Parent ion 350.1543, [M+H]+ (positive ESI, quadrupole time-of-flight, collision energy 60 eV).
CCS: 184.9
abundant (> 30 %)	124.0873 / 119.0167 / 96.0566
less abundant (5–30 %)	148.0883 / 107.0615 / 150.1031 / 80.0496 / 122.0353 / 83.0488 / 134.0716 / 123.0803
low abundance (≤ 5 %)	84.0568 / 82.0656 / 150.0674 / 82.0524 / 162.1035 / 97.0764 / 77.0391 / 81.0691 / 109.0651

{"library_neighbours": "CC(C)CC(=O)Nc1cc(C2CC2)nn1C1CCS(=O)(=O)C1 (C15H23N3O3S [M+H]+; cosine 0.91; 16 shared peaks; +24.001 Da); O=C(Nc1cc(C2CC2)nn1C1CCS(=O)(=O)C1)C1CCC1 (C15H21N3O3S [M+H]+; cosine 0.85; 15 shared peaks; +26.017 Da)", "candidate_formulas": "C14H21F6NO2 (-1.8 ppm), C15H17F2N7O (+2.2 ppm), C17H23N3O3S (+2.9 ppm), C13H27Cl2F2N3O (-8.3 ppm); 60 CHNOPSFCl formulas within 10 ppm", "formula": "C17H23N3O3S", "precursor_ion": "C17H24N3O3S+", "fragments": "150.1031 C8H12N3+, 148.0883 C8H10N3+, 134.0716 C7H8N3+, 124.0873 C6H10N3+, 119.0167 C4H7O2S+, 107.0615 C6H7N2+, 83.0488 C5H7O+, 80.0496 C5H6N+", "smiles": "O=C(CC1C=CCC1)Nc1cc(C2CC2)nn1C1CCS(=O)(=O)C1"}
